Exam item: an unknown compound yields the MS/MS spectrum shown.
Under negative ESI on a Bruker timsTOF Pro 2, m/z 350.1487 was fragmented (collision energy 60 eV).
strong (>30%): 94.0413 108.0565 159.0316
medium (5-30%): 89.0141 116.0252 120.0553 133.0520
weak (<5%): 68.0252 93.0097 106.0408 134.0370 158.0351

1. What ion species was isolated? [M-H]-
2. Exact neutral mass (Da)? 351.1556
3. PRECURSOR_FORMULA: C16H16N9O-
4. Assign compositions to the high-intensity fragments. 159.0316 C7H3N4O-; 108.0565 C5H6N3-; 94.0413 C4H4N3-
5. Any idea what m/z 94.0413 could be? C4H4N3-
6. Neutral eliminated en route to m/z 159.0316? C9H13N5
7. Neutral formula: C16H17N9O
8. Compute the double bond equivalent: 13
9. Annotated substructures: aniline nitrogen, urea, pyridine, piperazine
10. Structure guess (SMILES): O=C(Nc1cccnc1-n1cncn1)N1CCN(c2cnccn2)CC1
